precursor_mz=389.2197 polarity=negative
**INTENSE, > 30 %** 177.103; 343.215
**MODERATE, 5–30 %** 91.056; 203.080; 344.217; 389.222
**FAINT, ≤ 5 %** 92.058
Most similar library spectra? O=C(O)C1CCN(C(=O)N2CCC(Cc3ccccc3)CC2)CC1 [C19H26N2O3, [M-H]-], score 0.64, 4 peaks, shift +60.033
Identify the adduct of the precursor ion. [M+HCOO]-
Chemical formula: C19H28N4O2
Neutral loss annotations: CH2O2 (formic acid from the adduct) to 343.215
What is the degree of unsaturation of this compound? 8
Structure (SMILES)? O=C(Cc1ccccc1)NCCNC(=O)NC1CCN(C2CC2)CC1
Instrument: Bruker timsTOF Pro 2
Energy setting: stepped 20/40/60 eV
Collision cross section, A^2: 203.7
